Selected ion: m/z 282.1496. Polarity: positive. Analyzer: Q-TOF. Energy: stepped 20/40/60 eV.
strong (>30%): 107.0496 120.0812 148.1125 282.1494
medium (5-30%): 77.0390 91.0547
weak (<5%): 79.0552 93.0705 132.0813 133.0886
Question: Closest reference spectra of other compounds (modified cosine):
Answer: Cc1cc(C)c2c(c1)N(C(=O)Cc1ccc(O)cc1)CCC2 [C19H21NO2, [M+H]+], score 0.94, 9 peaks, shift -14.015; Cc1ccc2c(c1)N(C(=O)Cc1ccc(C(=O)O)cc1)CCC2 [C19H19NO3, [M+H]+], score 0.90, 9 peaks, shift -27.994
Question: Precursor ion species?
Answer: [M+H]+
Question: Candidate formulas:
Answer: C10H21ClFN5O (+1.6 ppm), C18H19NO2 (+2.6 ppm), C8H17F2N7O2 (+4.1 ppm), C11H16FN7O (+8.1 ppm); 17 CHNOPSFCl formulas within 10 ppm
Question: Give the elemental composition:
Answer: C18H19NO2
Question: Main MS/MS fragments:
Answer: 148.1125 C10H14N+, 120.0812 C8H10N+, 107.0496 C7H7O+, 91.0547 C7H7+, 77.0390 C6H5+
Question: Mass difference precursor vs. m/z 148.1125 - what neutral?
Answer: C8H6O2
Question: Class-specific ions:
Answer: 107.0496 = hydroxybenzyl; 91.0547 = benzyl/tropylium; 77.0390 = phenyl
Question: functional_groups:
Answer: amide, phenol, benzene ring
Question: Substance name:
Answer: 2-(4-hydroxyphenyl)-1-(7-methyl-1,2,3,4-tetrahydroquinolin-1-yl)ethan-1-one
Question: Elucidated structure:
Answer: Cc1ccc2c(c1)N(C(=O)Cc1ccc(O)cc1)CCC2
